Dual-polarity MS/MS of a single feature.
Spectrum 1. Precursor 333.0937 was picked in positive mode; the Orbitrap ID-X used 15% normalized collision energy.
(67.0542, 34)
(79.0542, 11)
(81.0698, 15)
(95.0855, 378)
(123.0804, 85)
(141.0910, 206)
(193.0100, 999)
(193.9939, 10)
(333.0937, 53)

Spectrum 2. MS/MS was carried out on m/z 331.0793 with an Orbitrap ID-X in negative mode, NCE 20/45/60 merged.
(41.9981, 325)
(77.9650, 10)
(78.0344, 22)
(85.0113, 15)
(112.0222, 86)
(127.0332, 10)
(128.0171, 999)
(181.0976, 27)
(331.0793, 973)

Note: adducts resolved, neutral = 332.0864 from 333.0937 as [M+H]+; 332.0866 from 331.0793 as [M-H]-.
Empirical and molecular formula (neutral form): C13H20N2O4S2. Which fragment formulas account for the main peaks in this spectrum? from the [M-H]- precursor, 128.0171 C5H6NOS-, 112.0222 C5H6NS-, 41.9981 CNO-. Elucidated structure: Cc1sc(S(=O)(=O)NC(=O)CCC2CCOCC2)nc1C.
